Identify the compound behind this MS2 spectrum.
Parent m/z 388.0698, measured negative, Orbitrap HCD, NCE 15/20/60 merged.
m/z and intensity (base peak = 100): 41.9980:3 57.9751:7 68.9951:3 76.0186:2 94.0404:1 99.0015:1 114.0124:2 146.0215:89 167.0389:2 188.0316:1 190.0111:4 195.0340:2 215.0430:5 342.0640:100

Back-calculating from [M+HCOO]-, 388.0698 - 44.9982 yields a neutral mass of 343.0716 Da.
48 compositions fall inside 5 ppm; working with C13H12F3N5OS (+0.4 ppm; RDBE 9).
Assigned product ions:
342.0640 C13H11F3N5OS-, loss of formic acid from the adduct (CH2O2)
68.9951 CF3-, loss of C13H13N5O3S
41.9980 CNO-, loss of C13H13F3N4O2S; cyanate
Solution: N-[1-(5-Methyl-1,3,4-thiadiazol-2-yl)azetidin-3-yl]-6-(trifluoromethyl)pyridine-3-carboxamide (C13H12F3N5OS), SMILES FC(F)(F)c1ccc(C(=O)NC2CN(c3nnc(C)s3)C2)cn1.
